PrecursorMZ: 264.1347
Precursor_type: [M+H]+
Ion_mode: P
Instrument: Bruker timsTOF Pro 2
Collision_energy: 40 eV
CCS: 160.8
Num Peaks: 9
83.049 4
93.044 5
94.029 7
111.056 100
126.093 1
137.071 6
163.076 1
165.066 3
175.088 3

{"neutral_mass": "263.1270", "candidate_formulas": "C13H17N3O3 (+1.6 ppm), C10H18FN3O4 (-2.7 ppm), C13H17F4N (-8.7 ppm); 11 CHNOPSFCl formulas within 10 ppm", "formula": "C13H17N3O3", "precursor_ion": "C13H18N3O3+", "fragments": "137.071 C7H9N2O+, 111.056 C5H7N2O+, 94.029 C5H4NO+, 93.044 C5H5N2+, 83.049 C5H7O+", "smiles": "c1(O)cccnc1NC(=O)C(C)NC(=O)C1CCC1"}
